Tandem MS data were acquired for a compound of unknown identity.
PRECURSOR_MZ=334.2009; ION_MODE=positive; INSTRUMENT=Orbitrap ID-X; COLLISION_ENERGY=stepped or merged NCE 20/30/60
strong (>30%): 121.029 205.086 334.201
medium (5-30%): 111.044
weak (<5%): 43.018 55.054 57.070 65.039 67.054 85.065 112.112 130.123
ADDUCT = [M+H]+
FORMULA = C19H27NO4
GROUPS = amide, alcohol, benzene ring, piperidine
SMILES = CC1(CO)CCCN(C(=O)c2ccc(OC3CCOCC3)cc2)C1
